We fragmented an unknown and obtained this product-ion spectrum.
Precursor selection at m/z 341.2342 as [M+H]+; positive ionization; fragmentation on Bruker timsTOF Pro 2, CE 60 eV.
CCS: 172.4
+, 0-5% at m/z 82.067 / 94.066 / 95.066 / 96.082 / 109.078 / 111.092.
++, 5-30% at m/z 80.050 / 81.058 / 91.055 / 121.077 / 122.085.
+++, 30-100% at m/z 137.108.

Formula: C20H28N4O
Smiles: Cc1nn(C)c(C)c1CCNC(=O)NCC1CC(c2ccccc2)C1
